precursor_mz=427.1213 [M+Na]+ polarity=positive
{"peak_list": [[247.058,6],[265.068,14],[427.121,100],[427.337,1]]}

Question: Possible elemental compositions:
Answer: C17H24O11 (+0.5 ppm), C11H22F6N4O3S (+1.0 ppm), C14H28Cl2FN4O2P (+2.4 ppm), C14H22ClFN8OS (+2.7 ppm); 81 CHNOPSFCl formulas within 5 ppm
Question: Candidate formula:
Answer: C17H24O11
Question: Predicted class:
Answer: Lipids and lipid-like molecules > Prenol lipids > Terpene glycosides
Question: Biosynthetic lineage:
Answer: Terpenoids > Monoterpenoids > Iridoids monoterpenoids
Question: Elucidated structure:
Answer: COC(=O)C1=COC(OC2OC(CO)C(O)C(O)C2O)C2C(C)CC(=O)C12O
Question: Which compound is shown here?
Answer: Hastatoside
Question: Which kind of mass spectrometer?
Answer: Orbitrap ID-X
Question: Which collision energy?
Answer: NCE 20%
